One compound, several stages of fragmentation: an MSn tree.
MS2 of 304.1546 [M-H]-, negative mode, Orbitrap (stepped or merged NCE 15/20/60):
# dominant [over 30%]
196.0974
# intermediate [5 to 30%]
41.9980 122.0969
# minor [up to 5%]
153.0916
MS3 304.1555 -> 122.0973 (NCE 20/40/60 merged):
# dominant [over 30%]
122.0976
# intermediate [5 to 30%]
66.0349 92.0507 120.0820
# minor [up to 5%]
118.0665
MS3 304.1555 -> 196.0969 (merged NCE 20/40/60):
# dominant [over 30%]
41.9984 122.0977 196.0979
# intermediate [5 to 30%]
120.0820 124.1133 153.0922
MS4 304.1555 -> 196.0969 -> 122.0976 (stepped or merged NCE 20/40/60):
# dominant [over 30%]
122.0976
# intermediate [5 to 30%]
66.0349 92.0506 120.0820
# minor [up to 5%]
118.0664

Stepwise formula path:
C17H22NO4- -(C9H10O4)-> C8H12N-
C17H22NO4- -(C7H8O)-> C10H14NO3- -(C2H2O3)-> C8H12N-
1. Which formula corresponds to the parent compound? C17H23NO4
2. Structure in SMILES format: O=C(NC(CC1CCCCC1)C(=O)O)OCc1ccccc1
